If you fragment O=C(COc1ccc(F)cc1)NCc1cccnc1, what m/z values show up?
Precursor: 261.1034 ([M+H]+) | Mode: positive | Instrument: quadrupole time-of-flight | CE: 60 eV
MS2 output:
<pre>
78.0341(6)
80.0497(72)
92.0499(18)
93.0574(46)
105.0448(3)
106.0656(5)
107.0607(100)
120.0448(15)
</pre>
CCS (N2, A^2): 159.8
